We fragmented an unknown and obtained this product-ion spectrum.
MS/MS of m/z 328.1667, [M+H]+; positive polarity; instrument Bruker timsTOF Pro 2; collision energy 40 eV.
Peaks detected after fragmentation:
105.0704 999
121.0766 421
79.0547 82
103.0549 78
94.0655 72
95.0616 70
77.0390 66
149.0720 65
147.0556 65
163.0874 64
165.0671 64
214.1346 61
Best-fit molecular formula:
C18H21N3O3
Groups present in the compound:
carboxylic acid; lactam; benzene ring; pyrazole
Suggested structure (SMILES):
Cn1cc(C2C(C(=O)O)CCC(=O)N2CCc2ccccc2)cn1
